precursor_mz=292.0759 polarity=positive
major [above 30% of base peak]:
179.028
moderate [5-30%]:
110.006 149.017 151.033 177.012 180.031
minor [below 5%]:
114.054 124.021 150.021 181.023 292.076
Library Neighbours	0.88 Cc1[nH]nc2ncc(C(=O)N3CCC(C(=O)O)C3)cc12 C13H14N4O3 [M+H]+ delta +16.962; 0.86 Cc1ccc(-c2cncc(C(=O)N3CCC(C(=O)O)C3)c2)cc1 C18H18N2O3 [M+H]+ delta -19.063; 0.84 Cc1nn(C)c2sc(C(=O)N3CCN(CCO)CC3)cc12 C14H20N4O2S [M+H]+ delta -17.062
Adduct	[M+H]+
Candidate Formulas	C8H16F2NO6P (+1.0 ppm), C11H7F2N7O (+2.1 ppm), C7H12F3N3O6 (+2.8 ppm), C13H13N3O3S (+3.0 ppm); 49 CHNOPSFCl formulas within 10 ppm
Formula	C13H13N3O3S
Fragments	179.028 C8H7N2OS+, 151.033 C7H7N2S+, 149.017 C7H5N2S+
Smiles	Cc1nsc2ncc(C(=O)N3CCC(C(=O)O)C3)cc12
Instrument	Bruker timsTOF Pro 2
Collision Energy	40 eV
Ccs	166.3
